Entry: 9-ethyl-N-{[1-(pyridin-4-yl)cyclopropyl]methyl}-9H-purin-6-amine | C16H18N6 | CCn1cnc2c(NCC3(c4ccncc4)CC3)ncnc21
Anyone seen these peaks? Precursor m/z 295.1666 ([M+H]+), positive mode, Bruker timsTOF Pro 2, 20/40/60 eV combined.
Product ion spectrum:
(90.048 2)
(93.058 3)
(94.040 3)
(103.055 2)
(104.050 11)
(117.058 23)
(119.036 21)
(120.081 15)
(121.051 7)
(130.066 17)
(132.081 34)
(136.062 19)
(147.066 2)
(148.062 40)
(164.094 38)
(176.094 42)
(202.109 6)
(295.167 100)
CCS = 175.2
